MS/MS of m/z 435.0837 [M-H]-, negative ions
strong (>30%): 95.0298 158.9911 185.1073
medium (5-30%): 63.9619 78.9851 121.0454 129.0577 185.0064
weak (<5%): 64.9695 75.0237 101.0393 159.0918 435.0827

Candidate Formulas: C14H22FN6O3PS2 (-1.5 ppm), C17H23Cl2FN4O2S (+1.6 ppm), C31H16OS (-2.8 ppm), C20H21FN2O4S2 (-3.9 ppm); 157 CHNOPSFCl formulas within 5 ppm
Formula: C20H21FN2O4S2
Smiles: O=S1(=O)CC(NCCc2c[nH]c3ccccc23)C(S(=O)(=O)c2ccc(F)cc2)C1
Instrument: Orbitrap ID-X, MSn scans merged into one pseudo-MS2
Collision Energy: NCE 20/30/40/60 merged
